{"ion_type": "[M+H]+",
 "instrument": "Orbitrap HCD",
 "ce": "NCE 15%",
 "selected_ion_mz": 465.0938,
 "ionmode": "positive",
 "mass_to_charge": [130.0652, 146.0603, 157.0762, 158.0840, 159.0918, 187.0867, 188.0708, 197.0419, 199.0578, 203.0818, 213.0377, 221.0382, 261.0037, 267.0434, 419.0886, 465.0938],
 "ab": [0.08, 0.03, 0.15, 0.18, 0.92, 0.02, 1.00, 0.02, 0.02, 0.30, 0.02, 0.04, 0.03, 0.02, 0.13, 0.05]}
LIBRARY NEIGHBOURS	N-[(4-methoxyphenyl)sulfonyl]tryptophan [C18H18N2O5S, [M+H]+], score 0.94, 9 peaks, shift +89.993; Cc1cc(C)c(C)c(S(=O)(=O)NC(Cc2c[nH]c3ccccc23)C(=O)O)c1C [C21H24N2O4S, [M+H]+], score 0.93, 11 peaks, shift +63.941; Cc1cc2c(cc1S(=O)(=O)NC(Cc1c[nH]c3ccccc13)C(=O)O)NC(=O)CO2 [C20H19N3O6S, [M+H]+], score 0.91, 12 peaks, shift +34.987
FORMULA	C24H20N2O4S2
FRAGMENTS	203.0818 C11H11N2O2+; 188.0708 C11H10NO2+; 159.0918 C10H11N2+
SMILES	Cc1ccc(C#Cc2ccc(S(=O)(=O)NC(Cc3c[nH]c4ccccc34)C(=O)O)s2)cc1
